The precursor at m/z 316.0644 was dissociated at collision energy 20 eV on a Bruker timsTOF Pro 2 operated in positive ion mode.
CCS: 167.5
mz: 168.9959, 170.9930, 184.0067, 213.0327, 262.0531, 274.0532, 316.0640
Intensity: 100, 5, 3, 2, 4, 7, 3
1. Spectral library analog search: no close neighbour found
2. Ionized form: [M+H-NH3]+
3. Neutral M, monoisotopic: 332.0831
4. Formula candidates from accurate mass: C16H16N2O4S (+1.8 ppm), C19H15F3S (-3.0 ppm), C15H21ClO4S (-3.7 ppm), C14H13FN6OS (-5.7 ppm); 88 CHNOPSFCl formulas within 10 ppm
5. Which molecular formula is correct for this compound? C16H16N2O4S
6. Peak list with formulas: 274.0532 C14H12NO3S+; 262.0531 C13H12NO3S+; 168.9959 C7H5O3S+
7. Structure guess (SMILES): O=C(c1ccc(C(=O)OC)s1)N(CCC(N)=O)c1ccccc1
